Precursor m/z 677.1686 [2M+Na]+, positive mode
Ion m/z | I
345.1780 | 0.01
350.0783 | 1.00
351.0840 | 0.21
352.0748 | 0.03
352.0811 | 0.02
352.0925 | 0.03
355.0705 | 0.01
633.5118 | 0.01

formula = C13H17N3O5S
instrument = Bruker timsTOF Pro 2
collision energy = 20 eV
ccs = 233.2
